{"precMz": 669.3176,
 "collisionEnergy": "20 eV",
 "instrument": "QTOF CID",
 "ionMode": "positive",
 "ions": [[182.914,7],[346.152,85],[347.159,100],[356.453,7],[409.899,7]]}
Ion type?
[2M+Na]+
Provide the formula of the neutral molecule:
C19H21N3O2
Peak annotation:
346.152 C19H21N3NaO2+
